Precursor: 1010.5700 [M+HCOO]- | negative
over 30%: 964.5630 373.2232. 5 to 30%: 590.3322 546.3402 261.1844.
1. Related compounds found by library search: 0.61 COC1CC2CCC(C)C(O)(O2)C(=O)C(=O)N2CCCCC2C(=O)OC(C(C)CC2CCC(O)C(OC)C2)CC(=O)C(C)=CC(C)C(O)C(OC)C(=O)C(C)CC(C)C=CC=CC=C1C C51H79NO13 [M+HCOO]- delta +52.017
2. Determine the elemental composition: C52H79N5O12
3. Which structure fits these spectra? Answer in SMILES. COC1CC2CCC(C)C(O)(O2)C(=O)C(=O)N2CCCCC2C(=O)OC(C(C)CC2CCC(n3ncnn3)C(OC)C2)CC(=O)C(C)C=C(C)C(O)C(OC)C(=O)C(C)CC(C)C=CC=CC=C1C
4. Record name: 42-(2-Tetrazolyl)rapamycin
5. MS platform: Orbitrap ID-X
6. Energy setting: NCE 15
